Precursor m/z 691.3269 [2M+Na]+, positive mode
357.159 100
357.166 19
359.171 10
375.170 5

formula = C18H23FN2O3
instrument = Bruker timsTOF Pro 2
collision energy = 60 eV
ccs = 245.2
